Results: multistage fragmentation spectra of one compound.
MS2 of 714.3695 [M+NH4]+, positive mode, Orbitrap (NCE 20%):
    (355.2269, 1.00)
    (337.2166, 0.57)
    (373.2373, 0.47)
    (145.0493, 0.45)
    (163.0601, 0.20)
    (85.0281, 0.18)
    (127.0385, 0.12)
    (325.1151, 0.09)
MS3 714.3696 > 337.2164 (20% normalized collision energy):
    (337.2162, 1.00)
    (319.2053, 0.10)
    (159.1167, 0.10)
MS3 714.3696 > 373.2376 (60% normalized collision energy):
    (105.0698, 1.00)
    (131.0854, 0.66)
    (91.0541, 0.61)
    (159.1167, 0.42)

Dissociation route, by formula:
C35H56NO14+ -(C12H27NO12)-> C23H29O2+
C35H56NO14+ -(C12H23NO10)-> C23H33O4+
Formula: C35H52O14
Name: Xysmalorin
Smiles: CC12CCC(OC3OC(CO)C(O)C(O)C3OC3OC(CO)C(O)C(O)C3O)CC1=CCC1C2CCC2(C)C(C3=CC(=O)OC3)CCC12O
